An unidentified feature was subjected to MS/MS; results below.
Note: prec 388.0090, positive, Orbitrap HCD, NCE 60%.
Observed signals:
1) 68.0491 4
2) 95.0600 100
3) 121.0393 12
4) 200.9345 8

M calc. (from [M+H]+): 388.0090 - 1.0073 = 387.0017 Da
The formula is C17H11BrFN3O2 (-0.4 ppm, RDBE 13).
Product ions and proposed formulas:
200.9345 C7H3BrFO+, loss of C10H9N3O
121.0393 C6H5N2O+, loss of C11H7BrFNO
95.0600 C5H7N2+, loss of C12H5BrFNO2
68.0491 C4H6N+, loss of C13H6BrFN2O2
Explained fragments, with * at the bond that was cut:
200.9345 *C(=O)c1c(F)cccc1Br
121.0393 *C(=O)Nc1cccnc1
95.0600 *Nc1cccnc1
68.0491 *c1c[nH]c(*)c1
The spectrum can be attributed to ERK5-IN-2, C17H11BrFN3O2, C(=O)(c1c[nH]c(C(=O)Nc2cccnc2)c1)c1c(F)cccc1Br.
